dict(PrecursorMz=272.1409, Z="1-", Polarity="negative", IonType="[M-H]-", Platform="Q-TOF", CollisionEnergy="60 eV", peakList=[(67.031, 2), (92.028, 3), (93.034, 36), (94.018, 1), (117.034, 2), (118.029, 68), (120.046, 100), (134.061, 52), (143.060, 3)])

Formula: C15H19N3O2
Groups: amide; benzene ring; pyrazole
Smiles: CC(C)Oc1ccc(C(C)NC(=O)c2cc[nH]n2)cc1
Name: N-{1-[4-(propan-2-yloxy)phenyl]ethyl}-1H-pyrazole-3-carboxamide
